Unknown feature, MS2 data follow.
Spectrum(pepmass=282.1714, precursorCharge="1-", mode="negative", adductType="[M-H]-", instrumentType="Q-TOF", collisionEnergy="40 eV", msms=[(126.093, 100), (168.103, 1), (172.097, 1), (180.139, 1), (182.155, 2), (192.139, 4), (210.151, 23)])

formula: C15H25NO4
smiles: O=C(O)CCN(CC1CCCO1)C(=O)C1CCCCC1
name: 3-{1-cyclohexyl-N-[(oxolan-2-yl)methyl]formamido}propanoic acid
